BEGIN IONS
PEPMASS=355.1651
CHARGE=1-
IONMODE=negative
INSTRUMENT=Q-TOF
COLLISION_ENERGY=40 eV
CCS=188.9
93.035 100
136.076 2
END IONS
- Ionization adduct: [M-H]-
- Formula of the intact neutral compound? C20H24N2O4
- Assign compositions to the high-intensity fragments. 93.035 C6H5O-
- Predicted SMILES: COc1cccc(N2CCN(CCOc3ccccc3C(=O)O)CC2)c1
